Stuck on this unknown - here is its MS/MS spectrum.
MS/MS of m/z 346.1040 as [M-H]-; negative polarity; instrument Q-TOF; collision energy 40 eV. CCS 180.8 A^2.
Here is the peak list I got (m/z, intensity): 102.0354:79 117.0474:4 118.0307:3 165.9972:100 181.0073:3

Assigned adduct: [M-H]-. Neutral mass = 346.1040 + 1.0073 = 347.1113 Da.
Mass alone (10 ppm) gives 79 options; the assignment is C17H18FN3O2S, error +2.6 ppm, RDBE 10.
Main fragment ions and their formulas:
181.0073 C7H5N2O2S-, loss of C10H12FN
165.9972 C7H4NO2S-, loss of C10H13FN2
102.0354 C7H4N-, loss of C10H13FN2O2S
Everything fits CN(C)C(CNS(=O)(=O)c1cccc(C#N)c1)c1cccc(F)c1, a C17H18FN3O2S molecule.
